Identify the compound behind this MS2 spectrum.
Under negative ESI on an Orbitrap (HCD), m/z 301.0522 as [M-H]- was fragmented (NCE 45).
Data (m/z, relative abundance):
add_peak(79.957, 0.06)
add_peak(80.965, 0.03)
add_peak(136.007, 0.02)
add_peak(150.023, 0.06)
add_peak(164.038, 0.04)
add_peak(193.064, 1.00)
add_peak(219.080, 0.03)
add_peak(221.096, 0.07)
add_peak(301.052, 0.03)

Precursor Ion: C8H17N2O6S2-
Formula: C8H18N2O6S2
Smiles: O=S(=O)(O)CCN1CCN(CCS(=O)(=O)O)CC1
Name: PIPES
